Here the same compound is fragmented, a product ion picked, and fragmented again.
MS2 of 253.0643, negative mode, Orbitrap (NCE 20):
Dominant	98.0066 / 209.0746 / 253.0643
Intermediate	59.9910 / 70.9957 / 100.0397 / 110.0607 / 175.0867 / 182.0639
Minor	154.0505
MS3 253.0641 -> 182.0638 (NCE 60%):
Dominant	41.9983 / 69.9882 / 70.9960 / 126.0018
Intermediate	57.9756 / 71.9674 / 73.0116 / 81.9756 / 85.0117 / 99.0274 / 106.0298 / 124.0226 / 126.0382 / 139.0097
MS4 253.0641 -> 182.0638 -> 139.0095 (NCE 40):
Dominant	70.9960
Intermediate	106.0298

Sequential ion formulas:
C11H13N2O3S- -(C2HNO2)-> C9H12NOS- -(C3H7)-> C6H5NOS-
Adduct: [M-H]-
What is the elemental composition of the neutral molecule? C11H14N2O3S
What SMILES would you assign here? c1(C)ncsc1C(=O)N1CCCCC1C(=O)O
